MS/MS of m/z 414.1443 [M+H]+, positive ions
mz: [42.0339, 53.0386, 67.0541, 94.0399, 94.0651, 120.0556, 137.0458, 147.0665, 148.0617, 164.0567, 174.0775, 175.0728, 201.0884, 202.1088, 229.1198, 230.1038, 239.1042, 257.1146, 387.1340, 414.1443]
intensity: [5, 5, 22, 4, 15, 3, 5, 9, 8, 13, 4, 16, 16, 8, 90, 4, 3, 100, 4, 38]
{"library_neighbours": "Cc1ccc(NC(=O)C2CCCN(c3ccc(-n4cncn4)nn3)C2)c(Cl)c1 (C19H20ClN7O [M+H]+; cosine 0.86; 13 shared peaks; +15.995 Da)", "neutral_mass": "413.1367", "candidate_formulas": "C19H20ClN7O2 (+0.8 ppm), C11H21ClF5N7O2 (+1.2 ppm), C15H25ClFN3O7 (+1.3 ppm), C9H26ClF2N9OS2 (+2.9 ppm), C17H24N3O7P (+4.4 ppm); 83 CHNOPSFCl formulas within 5 ppm", "formula": "C19H20ClN7O2", "precursor_ion": "C19H21ClN7O2+", "smiles": "n1cnn(-c2cc(N3CCCC(C(=O)Nc4cc(Cl)ccc4OC)C3)ncn2)c1", "instrument": "Orbitrap ID-X, MSn scans merged into one pseudo-MS2", "collision_energy": "stepped or merged NCE 20/30/40/60"}
